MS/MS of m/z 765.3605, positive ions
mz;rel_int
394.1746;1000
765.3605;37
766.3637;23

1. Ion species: [2M+Na]+
2. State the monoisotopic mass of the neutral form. 371.1845
3. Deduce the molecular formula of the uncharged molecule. C20H25N3O4
4. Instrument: Bruker timsTOF Pro 2
5. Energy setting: 20 eV
6. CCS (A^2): 280.9
